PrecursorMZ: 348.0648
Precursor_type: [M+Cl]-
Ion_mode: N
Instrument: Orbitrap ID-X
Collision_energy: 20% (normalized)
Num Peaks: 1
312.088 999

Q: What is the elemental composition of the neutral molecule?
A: C17H15NO5
Q: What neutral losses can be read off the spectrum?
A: ClH (hydrogen chloride) to 312.088
Q: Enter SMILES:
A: O(C)c1cc(OC)cc(C(=O)Nc2ccc3c(c2)COC3=O)c1
